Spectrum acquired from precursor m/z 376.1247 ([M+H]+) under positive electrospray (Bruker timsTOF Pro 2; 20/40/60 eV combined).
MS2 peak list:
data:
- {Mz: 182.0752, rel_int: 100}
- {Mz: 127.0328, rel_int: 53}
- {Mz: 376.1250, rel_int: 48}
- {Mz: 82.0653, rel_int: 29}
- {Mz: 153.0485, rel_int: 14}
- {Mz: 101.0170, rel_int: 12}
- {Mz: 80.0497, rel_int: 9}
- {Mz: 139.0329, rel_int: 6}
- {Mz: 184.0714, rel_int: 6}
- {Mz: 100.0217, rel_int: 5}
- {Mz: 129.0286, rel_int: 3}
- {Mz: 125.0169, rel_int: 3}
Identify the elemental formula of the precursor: C17H19FN5O2S+. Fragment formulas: 182.0752 C8H12N3S+, 153.0485 C7H9N2S+, 139.0329 C6H7N2S+, 127.0328 C5H7N2S+, 101.0170 C3H5N2S+, 82.0653 C5H8N+, 80.0497 C5H6N+. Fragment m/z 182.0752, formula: C8H12N3S+. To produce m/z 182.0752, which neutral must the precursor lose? C9H7FN2O2. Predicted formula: C17H18FN5O2S. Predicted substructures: tertiary amine, aniline nitrogen, benzene ring, piperazine, thiazole, aryl fluoride. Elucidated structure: Fc1ccc(OCc2noc(CN3CCN(c4nccs4)CC3)n2)cc1.
